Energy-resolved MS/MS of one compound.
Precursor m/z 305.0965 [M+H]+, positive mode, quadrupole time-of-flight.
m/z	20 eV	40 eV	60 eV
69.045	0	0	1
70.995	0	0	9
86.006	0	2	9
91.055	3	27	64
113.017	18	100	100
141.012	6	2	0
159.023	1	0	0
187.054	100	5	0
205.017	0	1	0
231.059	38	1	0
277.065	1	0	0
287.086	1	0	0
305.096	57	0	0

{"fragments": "231.059 C12H11N2OS+; 113.017 C4H5N2S+; 91.055 C7H7+", "formula": "C15H16N2O3S", "name": "ethyl 2-[2-(2-phenylacetamido)-1,3-thiazol-4-yl]acetate", "smiles": "CCOC(=O)Cc1csc(NC(=O)Cc2ccccc2)n1"}
